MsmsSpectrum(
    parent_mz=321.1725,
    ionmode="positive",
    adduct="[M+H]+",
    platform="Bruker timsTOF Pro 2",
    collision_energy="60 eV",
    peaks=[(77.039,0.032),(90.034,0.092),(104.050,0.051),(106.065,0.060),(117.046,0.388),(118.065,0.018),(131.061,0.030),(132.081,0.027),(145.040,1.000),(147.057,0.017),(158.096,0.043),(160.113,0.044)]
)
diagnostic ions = 77.039 = phenyl
formula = C19H20N4O
rdbe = 12
groups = amide, aniline nitrogen, benzene ring, pyridine, pyrrolidine
smiles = c12ncccc1[nH]cc2C(=O)NCC1CCN(c2ccccc2)C1
name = N-[(1-phenylpyrrolidin-3-yl)methyl]-1H-pyrrolo[3,2-b]pyridine-3-carboxamide
